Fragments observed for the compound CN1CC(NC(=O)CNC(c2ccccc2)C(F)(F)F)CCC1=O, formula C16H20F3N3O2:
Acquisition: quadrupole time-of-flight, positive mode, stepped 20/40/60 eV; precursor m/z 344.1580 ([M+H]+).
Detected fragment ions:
   peak_mz       Int.
    91.054         95
    98.060        105
   109.045        707
   112.076        223
   126.055        112
   129.103        278
   139.087        275
   159.042        999
   167.106         65
   188.069        153
   326.148        207
   344.158        742
CCS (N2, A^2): 176.6
